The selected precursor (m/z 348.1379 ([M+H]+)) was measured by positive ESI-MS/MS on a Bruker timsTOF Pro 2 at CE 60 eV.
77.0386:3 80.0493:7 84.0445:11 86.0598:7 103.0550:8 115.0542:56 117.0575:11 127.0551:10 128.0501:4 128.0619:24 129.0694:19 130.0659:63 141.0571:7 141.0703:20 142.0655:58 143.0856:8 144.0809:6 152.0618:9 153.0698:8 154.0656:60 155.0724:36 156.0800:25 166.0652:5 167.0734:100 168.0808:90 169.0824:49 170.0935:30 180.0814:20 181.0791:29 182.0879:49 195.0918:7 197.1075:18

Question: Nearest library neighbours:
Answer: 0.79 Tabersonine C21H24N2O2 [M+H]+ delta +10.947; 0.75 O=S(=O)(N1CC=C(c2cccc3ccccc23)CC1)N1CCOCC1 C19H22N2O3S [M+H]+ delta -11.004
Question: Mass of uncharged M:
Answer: 347.1304
Question: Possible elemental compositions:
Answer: C17H21N3O3S (+0.8 ppm), C18H14FN7 (+3.3 ppm), C17H24ClF2NS (+5.8 ppm); 69 CHNOPSFCl formulas within 10 ppm
Question: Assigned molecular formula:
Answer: C17H21N3O3S
Question: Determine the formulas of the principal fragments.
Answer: 168.0808 C12H10N+, 154.0656 C11H8N+, 142.0655 C10H8N+, 141.0703 C11H9+, 130.0659 C9H8N+
Question: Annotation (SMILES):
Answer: O=S(=O)(N1CC=C(c2c[nH]c3ccccc23)CC1)N1CCOCC1
